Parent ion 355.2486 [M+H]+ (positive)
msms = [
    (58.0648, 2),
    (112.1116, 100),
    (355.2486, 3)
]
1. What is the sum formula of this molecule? C21H30N4O
2. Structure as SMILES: Cc1ccc2[nH]c(C(=O)N3CCN(CC4CCCCN4C)CC3)cc2c1
3. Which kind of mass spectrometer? Orbitrap ID-X
4. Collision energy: NCE 30%
